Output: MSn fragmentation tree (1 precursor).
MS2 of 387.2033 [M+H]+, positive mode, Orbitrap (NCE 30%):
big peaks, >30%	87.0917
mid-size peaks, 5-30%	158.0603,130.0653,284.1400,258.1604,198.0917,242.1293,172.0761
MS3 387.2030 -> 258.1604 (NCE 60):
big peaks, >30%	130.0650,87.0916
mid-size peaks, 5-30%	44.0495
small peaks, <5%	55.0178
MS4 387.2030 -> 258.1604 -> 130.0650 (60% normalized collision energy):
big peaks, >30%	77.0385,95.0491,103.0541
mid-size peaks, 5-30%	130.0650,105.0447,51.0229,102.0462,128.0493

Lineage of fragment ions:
C20H27N4O4+ -(C5H7NO3)-> C15H20N3O+ -(C6H12N2O)-> C9H8N+
Formula	C20H26N4O4
Smiles	C(Cc1c[nH]c2ccccc12)C(=O)N1CCN(C(=O)NC(C)C(=O)OC)CC1
